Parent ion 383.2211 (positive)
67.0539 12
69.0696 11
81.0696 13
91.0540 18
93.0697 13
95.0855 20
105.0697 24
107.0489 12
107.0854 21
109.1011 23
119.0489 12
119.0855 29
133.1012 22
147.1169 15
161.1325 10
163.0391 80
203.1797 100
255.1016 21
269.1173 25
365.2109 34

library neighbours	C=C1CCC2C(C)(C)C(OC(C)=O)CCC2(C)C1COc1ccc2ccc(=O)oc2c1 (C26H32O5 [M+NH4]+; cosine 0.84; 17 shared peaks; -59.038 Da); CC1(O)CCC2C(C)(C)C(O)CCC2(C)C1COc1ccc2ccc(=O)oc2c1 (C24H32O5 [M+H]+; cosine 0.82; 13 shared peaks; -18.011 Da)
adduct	[M+H]+
neutral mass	382.2144
candidate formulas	C24H30O4 (-1.5 ppm), C17H30N6O2S (-3.3 ppm), C19H33F3O2S (-4.0 ppm); 28 CHNOPSFCl formulas within 5 ppm
formula	C24H30O4
fragments	365.2109 C24H29O3+, 269.1173 C17H17O3+, 203.1797 C15H23+, 163.0391 C9H7O3+, 119.0855 C9H11+
neutral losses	H2O (water) to 365.2109
class	Phenylpropanoids and polyketides / Coumarins and derivatives
np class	Shikimates and Phenylpropanoids > Coumarins > Simple coumarins
groups	alcohol, benzene ring
smiles	c12ccc(OCC3C(C)=CCC4C(C)(C)C(O)CCC34C)cc1oc(=O)cc2
name	(3'alpha,5'alpha,9'xi,10'beta)-O-(3-Hydroxy-7-drimen-11-yl)umbelliferone
reported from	Ferula foetidissima, Ferula sumbul, Ferula sinaica and others
instrument	Orbitrap ID-X
collision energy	NCE 15/20/60 merged
